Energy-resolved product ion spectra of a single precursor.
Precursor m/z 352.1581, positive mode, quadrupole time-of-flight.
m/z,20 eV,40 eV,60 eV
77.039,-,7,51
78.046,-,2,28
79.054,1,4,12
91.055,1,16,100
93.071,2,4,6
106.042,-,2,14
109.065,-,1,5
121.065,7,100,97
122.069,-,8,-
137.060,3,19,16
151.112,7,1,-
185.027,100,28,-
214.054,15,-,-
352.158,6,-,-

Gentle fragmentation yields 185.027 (C8H9O3S+) as the main ion, while stronger fragmentation makes 91.055 (C7H7+) the main ion.
Determine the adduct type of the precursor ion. [M+H]+
Key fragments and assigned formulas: 214.054 C9H12NO3S+, 185.027 C8H9O3S+, 121.065 C8H9O+, 106.042 C7H6O+, 91.055 C7H7+, 79.054 C6H7+, 78.046 C6H6+, 77.039 C6H5+
What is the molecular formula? C18H25NO4S
Identify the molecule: 1-cyclopropyl-2-(4-methoxy-2-methylbenzenesulfonyl)-7-oxa-2-azaspiro[3.5]nonane
Canonical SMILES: COc1ccc(S(=O)(=O)N2CC3(CCOCC3)C2C2CC2)c(C)c1
